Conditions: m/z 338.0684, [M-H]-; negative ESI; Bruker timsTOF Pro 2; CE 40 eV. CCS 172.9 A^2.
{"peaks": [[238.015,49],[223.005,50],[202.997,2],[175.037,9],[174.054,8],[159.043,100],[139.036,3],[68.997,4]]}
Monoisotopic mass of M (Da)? 339.0752. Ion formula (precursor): C13H15F3NO4S-. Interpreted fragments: 238.015 C8H7F3NO2S-; 223.005 C8H6F3O2S-; 159.043 C8H6F3-. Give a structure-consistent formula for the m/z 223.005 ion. C8H6F3O2S-. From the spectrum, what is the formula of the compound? C13H16F3NO4S. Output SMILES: CC(C)C(NS(=O)(=O)c1ccc(CC(F)(F)F)cc1)C(=O)O. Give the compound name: (2R)-3-methyl-2-[4-(2,2,2-trifluoroethyl)benzenesulfonamido]butanoic acid.
